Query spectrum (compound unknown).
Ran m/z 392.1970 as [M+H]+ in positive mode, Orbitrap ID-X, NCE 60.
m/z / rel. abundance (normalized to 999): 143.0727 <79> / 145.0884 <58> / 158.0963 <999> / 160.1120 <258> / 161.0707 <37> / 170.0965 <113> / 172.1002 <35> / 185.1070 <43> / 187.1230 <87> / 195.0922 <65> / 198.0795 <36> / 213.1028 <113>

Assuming [M+H]+, subtracting the adduct gives 392.1970 - 1.0073 = 391.1897 Da for the neutral.
Of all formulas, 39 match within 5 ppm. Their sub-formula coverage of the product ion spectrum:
C23H25N3O3 +0.3 ppm, 100%
C16H25N9OS -1.4 ppm, 100%
C18H26ClN7O +2.5 ppm, 100%
C20H26FN3O4 -2.6 ppm, 100%
Tie-break: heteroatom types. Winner C23H25N3O3 (+0.3 ppm, RDBE 13); runner-up C16H25N9OS needs more element kinds.
Annotated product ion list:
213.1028 C13H13N2O+, loss of C10H13NO2
195.0922 C13H11N2+, loss of C10H15NO3
187.1230 C12H15N2+, loss of C11H11NO3
185.1070 C12H13N2+, loss of C11H13NO3
170.0965 C12H12N+, loss of C11H14N2O3
160.1120 C11H14N+, loss of C12H12N2O3
158.0963 C11H12N+, loss of C12H14N2O3
145.0884 C10H11N+, loss of C13H15N2O3
143.0727 C10H9N+, loss of C13H17N2O3
Cleaved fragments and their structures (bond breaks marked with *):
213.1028 *C(=O)N1CCc2cn(C)c3cccc(c23)C1
187.1230 *N1CCc2cn(C)c3cccc(c23)C1
185.1070 *N1CCc2cn(C)c3cccc(c23)C1
170.0965 *CCc1cn(C)c2cccc(C*)c12
Thus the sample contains ETHYL 2-(4-{[(1-METHYL-1,3,4,6-TETRAHYDRO-5H-AZEPINO[5,4,3-CD]INDOL-5-YL)CARBONYL]AMINO}PHENYL)ACETATE (C23H25N3O3), drawn as CCOC(=O)Cc1ccc(NC(=O)N2CCc3cn(C)c4cccc(c34)C2)cc1.
